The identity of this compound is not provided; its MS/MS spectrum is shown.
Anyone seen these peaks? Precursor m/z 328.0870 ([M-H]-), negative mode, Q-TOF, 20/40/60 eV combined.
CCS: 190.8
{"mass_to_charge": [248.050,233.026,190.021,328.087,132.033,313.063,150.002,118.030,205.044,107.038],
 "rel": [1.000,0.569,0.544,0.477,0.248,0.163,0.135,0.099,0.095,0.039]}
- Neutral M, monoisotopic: 329.0946
- Which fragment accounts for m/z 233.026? C10H7N3O2S-
- What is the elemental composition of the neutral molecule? C15H15N5O2S
- Tentative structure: COc1ccc(Nc2nc(C(=O)NCc3ncc[nH]3)cs2)cc1
